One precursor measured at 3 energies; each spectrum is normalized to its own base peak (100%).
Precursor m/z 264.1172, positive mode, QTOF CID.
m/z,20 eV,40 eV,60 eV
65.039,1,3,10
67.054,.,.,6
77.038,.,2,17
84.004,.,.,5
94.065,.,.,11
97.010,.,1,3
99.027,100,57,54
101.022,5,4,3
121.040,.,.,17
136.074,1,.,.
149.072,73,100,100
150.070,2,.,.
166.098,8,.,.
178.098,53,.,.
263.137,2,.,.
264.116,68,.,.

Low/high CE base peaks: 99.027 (C5H7S+) / 149.072 (C8H9N2O+).
ADDUCT: [M+H-H2O]+
FRAGMENTS: 178.098 C9H12N3O+, 149.072 C8H9N2O+, 121.040 C6H5N2O+, 99.027 C5H7S+, 65.039 C5H5+
FORMULA: C13H19N3O2S
SMILES: O=C(NCC1(O)CCSC1)c1[nH]nc2c1CCCC2
